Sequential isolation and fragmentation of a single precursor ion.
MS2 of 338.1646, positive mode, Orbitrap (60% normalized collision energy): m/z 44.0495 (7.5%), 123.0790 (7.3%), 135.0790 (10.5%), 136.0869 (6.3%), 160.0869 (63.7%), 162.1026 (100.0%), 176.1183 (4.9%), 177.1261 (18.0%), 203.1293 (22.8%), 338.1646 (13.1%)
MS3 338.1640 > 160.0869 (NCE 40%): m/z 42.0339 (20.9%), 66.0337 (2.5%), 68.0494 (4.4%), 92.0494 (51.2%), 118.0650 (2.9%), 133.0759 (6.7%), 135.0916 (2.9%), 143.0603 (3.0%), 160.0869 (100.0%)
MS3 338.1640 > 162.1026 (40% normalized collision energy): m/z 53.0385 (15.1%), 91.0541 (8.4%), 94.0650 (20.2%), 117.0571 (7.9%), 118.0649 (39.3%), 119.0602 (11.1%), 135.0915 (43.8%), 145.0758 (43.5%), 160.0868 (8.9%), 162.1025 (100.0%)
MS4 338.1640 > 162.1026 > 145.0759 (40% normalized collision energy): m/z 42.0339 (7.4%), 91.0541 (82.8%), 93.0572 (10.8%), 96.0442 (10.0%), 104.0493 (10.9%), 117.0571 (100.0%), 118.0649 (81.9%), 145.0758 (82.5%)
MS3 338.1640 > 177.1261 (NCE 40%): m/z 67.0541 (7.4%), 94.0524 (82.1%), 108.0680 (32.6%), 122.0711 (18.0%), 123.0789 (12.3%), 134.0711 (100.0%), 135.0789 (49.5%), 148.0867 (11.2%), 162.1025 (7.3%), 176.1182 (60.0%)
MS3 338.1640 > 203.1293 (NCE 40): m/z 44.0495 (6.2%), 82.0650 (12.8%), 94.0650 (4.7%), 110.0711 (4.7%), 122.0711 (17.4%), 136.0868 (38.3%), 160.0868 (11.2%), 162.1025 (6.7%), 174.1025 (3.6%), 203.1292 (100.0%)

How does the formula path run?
C15H24N5O2S+ -(C6H14N2O2S)-> C9H10N3+
C15H24N5O2S+ -(C6H12N2O2S)-> C9H12N3+ -(H3N)-> C9H9N2+
C15H24N5O2S+ -(C5H9N2O2S)-> C10H15N3+
C15H24N5O2S+ -(C4H9NO2S)-> C11H15N4+
ADDUCT: [M+H]+
FORMULA: C15H23N5O2S
SMILES: Cc1cc(N2CC3CN(S(=O)(=O)N4CCCC4)CC3C2)ncn1
